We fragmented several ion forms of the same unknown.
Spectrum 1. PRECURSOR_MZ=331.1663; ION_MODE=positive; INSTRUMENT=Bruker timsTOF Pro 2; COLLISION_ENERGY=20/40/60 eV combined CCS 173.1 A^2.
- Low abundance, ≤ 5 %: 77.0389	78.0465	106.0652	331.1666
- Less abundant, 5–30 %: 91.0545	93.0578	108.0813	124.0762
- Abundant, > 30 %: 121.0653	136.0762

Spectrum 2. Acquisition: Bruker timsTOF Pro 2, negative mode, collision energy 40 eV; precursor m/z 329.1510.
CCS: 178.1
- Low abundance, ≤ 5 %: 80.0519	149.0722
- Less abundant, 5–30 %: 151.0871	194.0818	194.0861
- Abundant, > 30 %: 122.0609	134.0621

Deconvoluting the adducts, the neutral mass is 330.1590 from 331.1663 as [M+H]+, 330.1583 from 329.1510 as [M-H]-.
Formula	C18H22N2O4
Fragments	from the [M+H]+ precursor, 136.0762 C8H10NO+; 121.0653 C8H9O+; 108.0813 C7H10N+; 93.0578 C6H7N+; 91.0545 C7H7+
Smiles	COc1cccc(COCC(=O)NCc2c(C)cc(C)[nH]c2=O)c1
